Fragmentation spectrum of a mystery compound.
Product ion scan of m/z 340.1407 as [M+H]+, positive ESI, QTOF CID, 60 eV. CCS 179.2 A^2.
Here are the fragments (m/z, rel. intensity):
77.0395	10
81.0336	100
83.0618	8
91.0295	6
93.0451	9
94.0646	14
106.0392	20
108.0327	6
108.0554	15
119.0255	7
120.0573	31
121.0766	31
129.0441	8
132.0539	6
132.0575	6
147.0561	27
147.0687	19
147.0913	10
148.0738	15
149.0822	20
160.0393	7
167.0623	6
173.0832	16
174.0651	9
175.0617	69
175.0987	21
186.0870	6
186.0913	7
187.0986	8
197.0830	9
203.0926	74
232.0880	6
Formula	C17H17N5O3
Smiles	Cc1n[nH]c2ncc(NC(=O)C3CC(=O)N(Cc4ccco4)C3)cc12
